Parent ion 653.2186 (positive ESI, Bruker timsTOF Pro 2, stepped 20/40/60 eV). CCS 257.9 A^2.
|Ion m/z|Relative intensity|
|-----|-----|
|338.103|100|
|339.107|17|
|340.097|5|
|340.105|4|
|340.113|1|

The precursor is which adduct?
[2M+Na]+
Give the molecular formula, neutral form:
C14H21NO5S
Peak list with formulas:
338.103 C14H21NNaO5S+
